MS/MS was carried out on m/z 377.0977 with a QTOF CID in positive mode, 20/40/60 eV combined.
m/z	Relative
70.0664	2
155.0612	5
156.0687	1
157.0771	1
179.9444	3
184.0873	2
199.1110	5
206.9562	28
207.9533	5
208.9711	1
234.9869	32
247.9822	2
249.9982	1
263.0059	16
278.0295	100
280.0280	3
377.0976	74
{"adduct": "[M+H]+", "formula": "C17H21BrN4O", "smiles": "N#Cc1ccc(N2CCN(CC(=O)N3CCCC3)CC2)c(Br)c1"}
